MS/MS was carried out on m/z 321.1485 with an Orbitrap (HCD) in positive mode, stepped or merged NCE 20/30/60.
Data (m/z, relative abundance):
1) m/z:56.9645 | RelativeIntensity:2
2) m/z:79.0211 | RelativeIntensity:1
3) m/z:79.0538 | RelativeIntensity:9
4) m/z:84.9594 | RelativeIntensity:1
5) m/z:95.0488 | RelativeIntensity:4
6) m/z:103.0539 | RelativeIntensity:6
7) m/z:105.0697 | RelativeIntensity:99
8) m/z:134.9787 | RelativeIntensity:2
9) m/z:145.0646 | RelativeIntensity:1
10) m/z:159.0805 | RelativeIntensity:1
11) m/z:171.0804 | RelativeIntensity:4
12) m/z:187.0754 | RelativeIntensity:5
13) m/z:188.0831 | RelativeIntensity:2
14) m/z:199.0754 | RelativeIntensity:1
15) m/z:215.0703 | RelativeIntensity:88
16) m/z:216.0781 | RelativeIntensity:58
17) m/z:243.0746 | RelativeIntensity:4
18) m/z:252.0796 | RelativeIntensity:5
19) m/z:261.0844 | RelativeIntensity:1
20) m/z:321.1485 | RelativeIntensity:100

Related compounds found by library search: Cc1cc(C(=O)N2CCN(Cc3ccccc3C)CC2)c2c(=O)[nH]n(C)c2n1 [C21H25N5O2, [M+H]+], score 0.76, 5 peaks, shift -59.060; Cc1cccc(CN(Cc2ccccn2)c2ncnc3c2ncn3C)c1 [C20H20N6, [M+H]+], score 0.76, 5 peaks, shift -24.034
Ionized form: [M+H]+
Determine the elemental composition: C21H20O3
Q: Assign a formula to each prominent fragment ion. 216.0781 C13H12O3+; 215.0703 C13H11O3+; 187.0754 C12H11O2+; 171.0804 C12H11O+; 105.0697 C8H9+; 103.0539 C8H7+; 79.0538 C6H7+
Candidate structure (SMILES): Cc1cccc(COc2cc(C)cc3oc(=O)c4c(c23)CCC4)c1
